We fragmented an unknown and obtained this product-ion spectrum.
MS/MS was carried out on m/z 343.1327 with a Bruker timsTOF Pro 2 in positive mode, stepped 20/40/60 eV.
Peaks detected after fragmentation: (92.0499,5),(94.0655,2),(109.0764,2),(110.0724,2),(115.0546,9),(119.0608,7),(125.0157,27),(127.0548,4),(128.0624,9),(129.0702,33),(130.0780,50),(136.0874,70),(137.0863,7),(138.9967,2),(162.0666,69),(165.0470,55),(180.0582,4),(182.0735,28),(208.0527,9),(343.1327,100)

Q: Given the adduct [M+H]+, what is the neutral mass? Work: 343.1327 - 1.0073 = 342.1254 Da.
Within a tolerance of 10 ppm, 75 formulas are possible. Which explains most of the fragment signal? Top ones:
C13H16F2N6O3 +0.7 ppm, 98%
C14H20FN4O3P -0.8 ppm, 98%
C15H20ClFN4O2 -1.3 ppm, 98%
C18H19ClN4O +2.0 ppm, 98%
C17H19N4O2P +2.5 ppm, 98%
Fragment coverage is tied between C18H19ClN4O and C13H16F2N6O3; the assignment is C18H19ClN4O (+2.0 ppm, RDBE 11).
Annotated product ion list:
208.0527 C11H11ClNO+, loss of C7H9N3
182.0735 C10H13ClN+, loss of C8H7N3O
165.0470 C10H10Cl+, loss of C8H10N4O
162.0666 C8H8N3O+, loss of C10H12ClN
136.0874 C7H10N3+, loss of C11H10ClNO
130.0780 C10H10+, loss of C8H10ClN4O
129.0702 C10H9+, loss of C8H11ClN4O
128.0624 C10H8+, loss of C8H12ClN4O
125.0157 C7H6Cl+, loss of C11H14N4O; chlorobenzyl
Fragmentation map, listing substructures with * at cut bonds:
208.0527 *C(=O)N1CCCC1c1ccc(Cl)cc1
182.0735 *N1CCCC1c1ccc(Cl)cc1
165.0470 *CCCC(*)c1ccc(Cl)cc1
162.0666 *C(=O)Nc1ccc(C2CC2)nn1
Spectrum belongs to 2-(4-chlorophenyl)-N-(6-cyclopropylpyridazin-3-yl)pyrrolidine-1-carboxamide (C18H19ClN4O); structure given as O=C(Nc1ccc(C2CC2)nn1)N1CCCC1c1ccc(Cl)cc1.
